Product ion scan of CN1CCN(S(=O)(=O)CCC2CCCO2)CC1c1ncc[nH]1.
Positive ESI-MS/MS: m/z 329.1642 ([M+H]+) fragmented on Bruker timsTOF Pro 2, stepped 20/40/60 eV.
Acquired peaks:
Ion m/z	Relative
69.0462	0.11
82.0538	0.04
83.0615	0.04
96.0692	0.03
97.0767	0.72
98.0848	0.59
111.0927	0.05
113.1083	0.04
182.1422	0.03
197.1658	0.38
261.1277	0.42
329.1648	1.00
